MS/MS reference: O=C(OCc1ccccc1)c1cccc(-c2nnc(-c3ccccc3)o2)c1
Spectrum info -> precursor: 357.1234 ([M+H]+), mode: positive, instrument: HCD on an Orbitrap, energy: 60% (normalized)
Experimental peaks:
91.0538 999 C7H7+
95.0487 187 C6H7O+
105.0331 562 C7H5O+
133.0280 69 C8H5O2+
152.0617 70
165.0697 77 C13H9+
239.0703 253
314.1179 58
